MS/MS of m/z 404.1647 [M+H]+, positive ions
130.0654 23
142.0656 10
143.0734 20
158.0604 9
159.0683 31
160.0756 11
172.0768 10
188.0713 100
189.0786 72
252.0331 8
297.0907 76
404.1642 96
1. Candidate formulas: C20H25N3O4S (+2.1 ppm), C20H25F4NOS (-4.7 ppm), C16H27ClN5O3P (+8.5 ppm); 120 CHNOPSFCl formulas within 10 ppm
2. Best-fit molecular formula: C20H25N3O4S
3. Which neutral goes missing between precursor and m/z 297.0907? C7H9N
4. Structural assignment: CN(C)S(=O)(=O)c1ccc(N2CCOCC2)c(C(=O)NCc2ccccc2)c1
5. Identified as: N-benzyl-5-(dimethylsulfamoyl)-2-(morpholin-4-yl)benzamide
6. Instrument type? Bruker timsTOF Pro 2
7. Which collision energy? 20/40/60 eV combined
8. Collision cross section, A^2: 201.0
